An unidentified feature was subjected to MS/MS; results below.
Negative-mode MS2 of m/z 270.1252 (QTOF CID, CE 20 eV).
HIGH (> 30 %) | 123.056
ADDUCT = [M-H]-
NEUTRAL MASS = 271.1321
PRECURSOR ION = C15H16N3O2-
FRAGMENTS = 123.056 C6H7N2O-
FORMULA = C15H17N3O2
RDBE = 9
GROUPS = amide, benzene ring, pyrimidine
SMILES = Cc1ncn(CCC(=O)Nc2ccccc2)c(=O)c1C
